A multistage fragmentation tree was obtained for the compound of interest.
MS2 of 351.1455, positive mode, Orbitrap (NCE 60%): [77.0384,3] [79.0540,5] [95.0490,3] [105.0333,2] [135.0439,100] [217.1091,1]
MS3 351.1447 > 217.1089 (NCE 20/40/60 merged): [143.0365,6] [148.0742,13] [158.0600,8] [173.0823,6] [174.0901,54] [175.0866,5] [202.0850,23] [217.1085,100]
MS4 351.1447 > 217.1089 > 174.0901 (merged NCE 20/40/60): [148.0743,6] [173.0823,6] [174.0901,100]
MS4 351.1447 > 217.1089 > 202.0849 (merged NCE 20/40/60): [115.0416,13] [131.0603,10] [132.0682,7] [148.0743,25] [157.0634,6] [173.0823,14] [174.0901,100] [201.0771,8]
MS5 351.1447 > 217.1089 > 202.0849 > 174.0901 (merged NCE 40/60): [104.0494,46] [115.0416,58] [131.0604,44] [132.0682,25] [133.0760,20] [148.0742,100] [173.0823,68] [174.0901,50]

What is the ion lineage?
C19H19N4O3+ -(C8H6O2)-> C11H13N4O+ -(C2H3O)-> C9H10N4+
C19H19N4O3+ -(C8H6O2)-> C11H13N4O+ -(CH3)-> C10H10N4O+ -(CO)-> C9H10N4+
- Note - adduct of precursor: [M+H]+
- Molecular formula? C19H18N4O3
- Tentative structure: COc1cccc(-c2cc(NCc3ccc4c(c3)OCO4)nc(N)n2)c1
